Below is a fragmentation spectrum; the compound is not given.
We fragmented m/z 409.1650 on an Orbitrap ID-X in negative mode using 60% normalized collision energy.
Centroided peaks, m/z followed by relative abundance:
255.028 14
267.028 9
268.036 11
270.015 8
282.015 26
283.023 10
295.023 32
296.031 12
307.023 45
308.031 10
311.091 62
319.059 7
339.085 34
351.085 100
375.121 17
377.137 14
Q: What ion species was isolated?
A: [M-H]-
Q: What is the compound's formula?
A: C24H26O6
Q: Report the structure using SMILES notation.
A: COc1c(O)cc2c(=O)c3c(O)cc(O)c(CC=C(C)C)c3oc2c1CC=C(C)C
Q: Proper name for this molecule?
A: Cratoxyarborenone E
Q: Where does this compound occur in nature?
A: Cratoxylum sumatranum, Cratoxylum arborescens
